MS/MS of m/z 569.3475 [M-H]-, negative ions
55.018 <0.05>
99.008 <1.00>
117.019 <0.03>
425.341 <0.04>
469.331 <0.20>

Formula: C34H50O7
Precursor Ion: C34H49O7-
Name: carbenoxolone
Smiles: CC1(C(=O)O)CCC2(C)CCC3(C)C(=CC(=O)C4C5(C)CCC(OC(=O)CCC(=O)O)C(C)(C)C5CCC43C)C2C1
Instrument: Orbitrap ID-X
Collision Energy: NCE 45
